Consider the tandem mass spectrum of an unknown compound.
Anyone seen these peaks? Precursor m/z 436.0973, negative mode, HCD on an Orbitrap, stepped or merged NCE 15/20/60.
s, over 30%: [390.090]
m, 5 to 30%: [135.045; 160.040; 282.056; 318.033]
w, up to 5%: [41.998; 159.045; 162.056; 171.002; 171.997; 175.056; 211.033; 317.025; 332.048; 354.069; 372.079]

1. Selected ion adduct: [M+HCOO]-
2. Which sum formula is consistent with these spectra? C20H19ClFNO4
3. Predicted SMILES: CC(=O)c1ccc2c(c1)C(NC(=O)c1ccc(F)c(Cl)c1)C(O)C(C)(C)O2
4. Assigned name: Tonabersat
